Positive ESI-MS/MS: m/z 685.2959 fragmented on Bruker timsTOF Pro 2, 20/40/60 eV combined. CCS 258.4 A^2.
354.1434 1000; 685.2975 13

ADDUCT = [2M+Na]+
FORMULA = C17H21N3O4
PRECURSOR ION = C34H42N6NaO8+
